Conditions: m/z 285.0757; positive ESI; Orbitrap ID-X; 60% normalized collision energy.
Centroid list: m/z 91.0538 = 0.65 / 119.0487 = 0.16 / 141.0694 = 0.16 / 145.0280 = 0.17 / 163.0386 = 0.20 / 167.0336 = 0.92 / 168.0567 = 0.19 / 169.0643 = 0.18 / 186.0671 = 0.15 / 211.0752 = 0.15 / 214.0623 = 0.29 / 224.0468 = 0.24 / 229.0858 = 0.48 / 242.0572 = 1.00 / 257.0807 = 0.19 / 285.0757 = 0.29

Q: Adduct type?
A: [M+H]+
Q: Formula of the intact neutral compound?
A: C16H12O5
Q: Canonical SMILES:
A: COc1cc(O)c2c(=O)c(-c3ccc(O)cc3)coc2c1
Q: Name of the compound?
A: Prunetin
